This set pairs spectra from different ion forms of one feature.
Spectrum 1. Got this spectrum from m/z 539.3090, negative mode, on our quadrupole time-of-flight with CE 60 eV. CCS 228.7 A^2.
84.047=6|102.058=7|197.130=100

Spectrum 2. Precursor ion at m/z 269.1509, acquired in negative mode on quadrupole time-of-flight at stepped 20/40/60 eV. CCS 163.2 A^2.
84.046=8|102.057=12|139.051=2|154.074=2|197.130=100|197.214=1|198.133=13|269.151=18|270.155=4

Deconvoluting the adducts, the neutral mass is 270.1581 from 539.3090 as [2M-H]-; 270.1582 from 269.1509 as [M-H]-.
formula: C13H22N2O4
fragments: from the [2M-H]- precursor, 197.130 C10H17N2O2-; 102.058 C4H8NO2-; 84.047 C4H6NO-
smiles: CC(C)C(C(=O)N(C)CCC(=O)O)N1CCCC1=O
name: 3-[N,3-dimethyl-2-(2-oxopyrrolidin-1-yl)butanamido]propanoic acid
